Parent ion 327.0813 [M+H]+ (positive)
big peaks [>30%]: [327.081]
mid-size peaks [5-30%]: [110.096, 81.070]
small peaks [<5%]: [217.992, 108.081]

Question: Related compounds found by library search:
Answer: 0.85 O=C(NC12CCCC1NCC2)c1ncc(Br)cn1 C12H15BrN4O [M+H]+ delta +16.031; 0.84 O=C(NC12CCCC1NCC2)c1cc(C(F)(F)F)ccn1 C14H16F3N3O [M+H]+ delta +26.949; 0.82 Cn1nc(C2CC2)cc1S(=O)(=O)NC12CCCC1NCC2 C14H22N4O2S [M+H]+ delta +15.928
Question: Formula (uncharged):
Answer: C13H19BrN4O
Question: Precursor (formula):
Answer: C13H20BrN4O+
Question: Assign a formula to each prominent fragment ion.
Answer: 217.992 C6H9BrN3O+, 110.096 C7H12N+, 81.070 C6H9+
Question: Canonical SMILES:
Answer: Cn1ncc(Br)c1CC(=O)NC12CCCC1NCC2
Question: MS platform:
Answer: Orbitrap ID-X
Question: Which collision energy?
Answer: NCE 20%
